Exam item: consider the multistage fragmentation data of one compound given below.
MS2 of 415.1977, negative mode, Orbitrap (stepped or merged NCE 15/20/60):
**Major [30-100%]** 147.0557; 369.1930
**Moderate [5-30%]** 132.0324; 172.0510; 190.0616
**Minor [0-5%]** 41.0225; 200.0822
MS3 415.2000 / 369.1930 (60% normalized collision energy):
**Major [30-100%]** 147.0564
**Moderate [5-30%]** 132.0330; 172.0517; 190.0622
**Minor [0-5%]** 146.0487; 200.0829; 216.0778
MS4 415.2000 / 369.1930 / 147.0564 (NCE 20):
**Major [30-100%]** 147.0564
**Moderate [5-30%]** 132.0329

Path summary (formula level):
C21H27N4O5-, minus CH2O2 gives C20H25N4O3-, minus C12H18N2O2 gives C8H7N2O-
Adduct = [M+HCOO]-
Formula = C20H26N4O3
Smiles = Cn1c(=O)[nH]c2ccc(C(=O)NC3CCN(C(=O)C4CCCCC4)C3)cc21
